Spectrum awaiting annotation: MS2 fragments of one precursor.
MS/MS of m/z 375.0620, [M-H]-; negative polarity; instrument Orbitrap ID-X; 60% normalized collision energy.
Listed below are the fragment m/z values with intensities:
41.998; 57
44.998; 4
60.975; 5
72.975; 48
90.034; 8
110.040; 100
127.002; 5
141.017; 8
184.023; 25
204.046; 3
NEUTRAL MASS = 376.0693
PRECURSOR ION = C18H13F2N2O3S-
FORMULA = C18H14F2N2O3S
SMILES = O=C(CSC1CC(=O)N(c2ccc(F)cc2)C1=O)Nc1cccc(F)c1
